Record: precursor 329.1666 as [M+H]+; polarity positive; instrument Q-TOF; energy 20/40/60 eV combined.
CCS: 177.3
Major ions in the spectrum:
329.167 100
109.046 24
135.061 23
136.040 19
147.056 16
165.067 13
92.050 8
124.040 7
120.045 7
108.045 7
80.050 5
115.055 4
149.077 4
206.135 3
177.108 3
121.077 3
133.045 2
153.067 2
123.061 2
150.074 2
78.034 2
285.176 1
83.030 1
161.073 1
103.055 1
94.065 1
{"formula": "C19H21FN2O2", "smiles": "CC1(C)C(c2cccc(F)c2)CCN1Cc1ncccc1C(=O)O", "name": "2-{[3-(3-fluorophenyl)-2,2-dimethylpyrrolidin-1-yl]methyl}pyridine-3-carboxylic acid"}
